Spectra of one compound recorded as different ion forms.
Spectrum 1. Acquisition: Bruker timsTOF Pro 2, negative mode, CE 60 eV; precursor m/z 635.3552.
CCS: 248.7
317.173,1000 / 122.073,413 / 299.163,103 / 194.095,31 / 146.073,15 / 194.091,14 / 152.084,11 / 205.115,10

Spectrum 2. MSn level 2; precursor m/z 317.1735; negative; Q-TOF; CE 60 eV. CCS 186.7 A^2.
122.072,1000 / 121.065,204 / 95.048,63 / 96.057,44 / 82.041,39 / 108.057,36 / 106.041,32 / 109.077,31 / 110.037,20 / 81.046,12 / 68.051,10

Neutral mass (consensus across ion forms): 318.1812 from 635.3552 as [2M-H]-, 318.1808 from 317.1735 as [M-H]-
Question: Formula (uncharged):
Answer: C15H22N6O2
Question: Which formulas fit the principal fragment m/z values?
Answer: from the [2M-H]- precursor, 317.173 C15H21N6O2-, 299.163 C15H19N6O-, 194.095 C9H12N3O2-, 122.073 C6H8N3-
Question: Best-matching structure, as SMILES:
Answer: CCn1cc(C(=O)NCC2CCC(c3nc(C)n[nH]3)O2)c(C)n1
